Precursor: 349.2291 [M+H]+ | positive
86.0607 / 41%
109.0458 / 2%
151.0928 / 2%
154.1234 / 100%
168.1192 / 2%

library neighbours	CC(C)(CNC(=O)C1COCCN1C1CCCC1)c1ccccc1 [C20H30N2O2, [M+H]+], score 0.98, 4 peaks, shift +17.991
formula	C20H29FN2O2
fragments	154.1234 C9H16NO+; 86.0607 C4H8NO+
smiles	CC(C)(CNC(=O)C1COCCN1C1CCCC1)c1cccc(F)c1
name	4-cyclopentyl-N-[2-(3-fluorophenyl)-2-methylpropyl]morpholine-3-carboxamide
instrument	Bruker timsTOF Pro 2
collision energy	40 eV
ccs	182.9
